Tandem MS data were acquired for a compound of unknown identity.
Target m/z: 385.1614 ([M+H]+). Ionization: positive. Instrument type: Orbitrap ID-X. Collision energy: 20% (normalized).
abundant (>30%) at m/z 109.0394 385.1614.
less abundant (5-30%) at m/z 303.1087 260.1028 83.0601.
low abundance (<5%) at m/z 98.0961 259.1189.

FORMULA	C18H20N6O4
SMILES	Cn1cc(C(=O)NCC2CCN(C(=O)c3ncoc3-c3ccon3)CC2)cn1
